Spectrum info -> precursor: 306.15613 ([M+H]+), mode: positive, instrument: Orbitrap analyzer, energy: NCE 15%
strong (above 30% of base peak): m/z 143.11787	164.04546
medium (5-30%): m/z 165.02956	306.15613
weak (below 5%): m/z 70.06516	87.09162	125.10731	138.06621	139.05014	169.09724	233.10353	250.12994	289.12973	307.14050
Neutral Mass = 305.1488
Fragments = 289.12973 C14H17N4O3+; 233.10353 C11H13N4O2+; 164.04546 C7H6N3O2+; 143.11787 C7H15N2O+; 138.06621 C6H8N3O+
Formula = C14H19N5O3
Rdbe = 8
Groups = amide, urea, pyridine, pyrrolidine
Smiles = CCC(=O)N1CCC(NC(=O)Nc2ccc(C(N)=O)nc2)C1
Name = 5-{[(1-propanoylpyrrolidin-3-yl)carbamoyl]amino}pyridine-2-carboxamide
